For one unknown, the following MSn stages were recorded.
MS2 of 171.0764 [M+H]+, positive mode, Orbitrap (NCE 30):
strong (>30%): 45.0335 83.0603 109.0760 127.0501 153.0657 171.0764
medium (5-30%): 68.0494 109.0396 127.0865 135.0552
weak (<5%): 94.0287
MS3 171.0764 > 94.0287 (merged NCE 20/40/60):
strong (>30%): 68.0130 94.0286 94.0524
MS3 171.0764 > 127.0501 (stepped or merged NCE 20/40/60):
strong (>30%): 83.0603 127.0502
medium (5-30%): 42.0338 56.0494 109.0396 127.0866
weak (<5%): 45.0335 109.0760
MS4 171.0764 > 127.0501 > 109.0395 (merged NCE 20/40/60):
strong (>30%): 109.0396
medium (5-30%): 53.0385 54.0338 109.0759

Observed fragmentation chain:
C7H11N2O3+ -(C2H7NO2)-> C5H4NO+
C7H11N2O3+ -(C2H4O)-> C5H7N2O2+ -(H2O)-> C5H5N2O+
formula: C7H10N2O3
smiles: n1cc(C(=O)O)c(C)n1CCO
